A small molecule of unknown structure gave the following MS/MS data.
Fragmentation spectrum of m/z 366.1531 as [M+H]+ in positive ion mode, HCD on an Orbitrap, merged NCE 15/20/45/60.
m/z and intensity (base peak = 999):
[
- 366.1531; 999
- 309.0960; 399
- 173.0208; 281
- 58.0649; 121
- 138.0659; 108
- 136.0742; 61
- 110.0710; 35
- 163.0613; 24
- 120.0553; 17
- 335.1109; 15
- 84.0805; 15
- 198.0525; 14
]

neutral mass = 365.1463
fragments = 309.0960 C14H12F3N4O+; 173.0208 C8H4F3O+; 136.0742 C6H8N4+; 58.0649 C3H8N+
formula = C17H18F3N5O
smiles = c1(C(F)(F)F)ccc(C(=O)Nc2cnc(N3CCN(C)CC3)nc2)cc1
